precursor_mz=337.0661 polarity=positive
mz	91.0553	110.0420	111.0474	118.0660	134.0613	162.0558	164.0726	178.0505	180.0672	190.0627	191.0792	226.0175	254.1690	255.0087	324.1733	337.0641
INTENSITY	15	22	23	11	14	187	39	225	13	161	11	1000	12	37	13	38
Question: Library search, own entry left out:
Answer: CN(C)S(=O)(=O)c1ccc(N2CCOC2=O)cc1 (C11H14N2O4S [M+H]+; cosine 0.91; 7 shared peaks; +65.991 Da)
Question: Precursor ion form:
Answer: [M+H]+
Question: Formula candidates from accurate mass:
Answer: C15H13FN2O4S (+2.4 ppm), C9H14FN6O3PS (+5.5 ppm), C16H14F2N2S2 (+6.5 ppm), C12H14F6O2S (-9.1 ppm); 116 CHNOPSFCl formulas within 10 ppm
Question: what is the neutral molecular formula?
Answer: C15H13FN2O4S
Question: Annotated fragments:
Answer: 226.0175 C9H8NO4S+
Question: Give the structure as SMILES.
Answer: O=C1OCCN1c1ccc(S(=O)(=O)Nc2ccccc2F)cc1
Question: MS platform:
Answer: Bruker timsTOF Pro 2
Question: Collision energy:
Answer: 20 eV
Question: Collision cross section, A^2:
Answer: 245.3
